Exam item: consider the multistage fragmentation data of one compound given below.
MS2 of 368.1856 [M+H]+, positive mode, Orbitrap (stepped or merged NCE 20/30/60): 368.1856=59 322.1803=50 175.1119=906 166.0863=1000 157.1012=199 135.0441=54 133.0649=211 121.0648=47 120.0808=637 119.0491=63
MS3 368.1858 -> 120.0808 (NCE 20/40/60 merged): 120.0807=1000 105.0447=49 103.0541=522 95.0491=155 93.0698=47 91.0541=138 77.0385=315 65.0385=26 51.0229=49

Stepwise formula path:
C22H26NO4+ -(C14H16O4)-> C8H10N+
- Which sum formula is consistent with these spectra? C22H25NO4
- Compound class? Organic acids and derivatives > Carboxylic acids and derivatives
- What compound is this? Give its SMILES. CC1(C)CCc2cc(CC(=O)NC(Cc3ccccc3)C(=O)O)ccc2O1
